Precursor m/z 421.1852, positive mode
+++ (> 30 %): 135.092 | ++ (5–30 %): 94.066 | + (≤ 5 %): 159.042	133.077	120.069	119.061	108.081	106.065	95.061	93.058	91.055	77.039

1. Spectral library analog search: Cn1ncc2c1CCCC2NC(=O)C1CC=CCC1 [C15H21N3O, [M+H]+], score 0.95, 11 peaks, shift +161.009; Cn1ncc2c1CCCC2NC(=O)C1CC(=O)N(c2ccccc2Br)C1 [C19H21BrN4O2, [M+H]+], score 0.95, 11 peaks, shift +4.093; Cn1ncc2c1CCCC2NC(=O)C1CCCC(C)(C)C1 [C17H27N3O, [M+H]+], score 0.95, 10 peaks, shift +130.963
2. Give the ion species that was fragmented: [M+H]+
3. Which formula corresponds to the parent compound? C21H23F3N4O2
4. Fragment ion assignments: 120.069 C7H8N2+; 108.081 C7H10N+; 94.066 C6H8N+
5. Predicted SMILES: Cn1ncc2c1CCCC2NC(=O)C1CC(=O)N(Cc2cccc(C(F)(F)F)c2)C1
6. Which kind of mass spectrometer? Bruker timsTOF Pro 2
7. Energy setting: 60 eV
8. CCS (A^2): 187.1
